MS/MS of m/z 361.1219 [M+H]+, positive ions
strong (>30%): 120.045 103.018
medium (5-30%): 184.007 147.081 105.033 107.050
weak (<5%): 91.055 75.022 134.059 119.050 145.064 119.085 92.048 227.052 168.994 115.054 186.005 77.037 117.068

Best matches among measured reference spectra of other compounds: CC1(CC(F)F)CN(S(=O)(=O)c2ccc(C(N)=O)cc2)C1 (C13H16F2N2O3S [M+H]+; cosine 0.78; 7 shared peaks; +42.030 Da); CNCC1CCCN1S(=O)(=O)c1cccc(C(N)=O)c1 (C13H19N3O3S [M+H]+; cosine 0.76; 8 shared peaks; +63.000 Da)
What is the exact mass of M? 360.1144
Provide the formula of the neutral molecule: C18H20N2O4S
What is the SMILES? C=CCOc1ccc(CN(C)S(=O)(=O)c2ccc(C(N)=O)cc2)cc1
Proposed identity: 4-[methyl({[4-(prop-2-en-1-yloxy)phenyl]methyl})sulfamoyl]benzamide
Which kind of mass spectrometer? Bruker timsTOF Pro 2
Which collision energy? 40 eV
Collision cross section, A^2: 176.9
